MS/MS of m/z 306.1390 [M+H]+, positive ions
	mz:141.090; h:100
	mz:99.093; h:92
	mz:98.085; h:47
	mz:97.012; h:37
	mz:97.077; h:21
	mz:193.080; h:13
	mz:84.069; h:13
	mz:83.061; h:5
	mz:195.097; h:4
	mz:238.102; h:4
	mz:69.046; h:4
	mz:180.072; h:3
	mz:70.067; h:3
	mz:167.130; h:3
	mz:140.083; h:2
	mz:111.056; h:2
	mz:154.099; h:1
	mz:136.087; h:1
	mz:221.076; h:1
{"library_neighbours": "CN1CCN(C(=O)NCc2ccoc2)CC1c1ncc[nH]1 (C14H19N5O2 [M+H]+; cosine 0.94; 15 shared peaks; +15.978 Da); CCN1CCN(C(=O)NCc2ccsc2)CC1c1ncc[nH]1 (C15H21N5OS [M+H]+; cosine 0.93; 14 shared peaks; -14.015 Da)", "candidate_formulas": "C10H22ClF2N3O3 (-0.2 ppm), C14H19N5OS (+2.3 ppm), C10H19N5O6 (-5.9 ppm), C8H19ClF3N7 (-8.3 ppm); 27 CHNOPSFCl formulas within 10 ppm", "formula": "C14H19N5OS", "fragments": "141.090 C6H11N3O+; 99.093 C5H11N2+; 98.085 C5H10N2+", "rdbe": "8", "smiles": "CN1CCN(C(=O)NCc2ccsc2)CC1c1ncc[nH]1", "instrument": "Bruker timsTOF Pro 2", "collision_energy": "40 eV", "ccs": "168.4"}
